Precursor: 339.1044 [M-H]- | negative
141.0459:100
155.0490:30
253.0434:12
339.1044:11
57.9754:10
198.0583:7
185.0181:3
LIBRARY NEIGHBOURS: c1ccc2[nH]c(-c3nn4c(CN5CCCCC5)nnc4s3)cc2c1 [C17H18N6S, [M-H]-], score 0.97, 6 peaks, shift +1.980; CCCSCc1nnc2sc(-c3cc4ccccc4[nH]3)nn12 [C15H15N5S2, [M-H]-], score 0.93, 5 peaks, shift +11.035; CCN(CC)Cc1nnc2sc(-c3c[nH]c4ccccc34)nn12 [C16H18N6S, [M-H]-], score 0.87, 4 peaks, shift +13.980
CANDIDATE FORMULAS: C11H11F3N10 (-1.0 ppm), C15H27Cl2O2P (-2.6 ppm), C8H20F4N6S2 (-3.0 ppm), C16H16N6OS (+3.1 ppm), C18H22F2S2 (-4.2 ppm); 41 CHNOPSFCl formulas within 5 ppm
FORMULA: C16H16N6OS
PRECURSOR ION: C16H15N6OS-
SMILES: c1cccc2c(-c3nn4c(CN5CCOCC5)nnc4s3)c[nH]c12
INSTRUMENT: Orbitrap ID-X
COLLISION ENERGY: 45% (normalized)
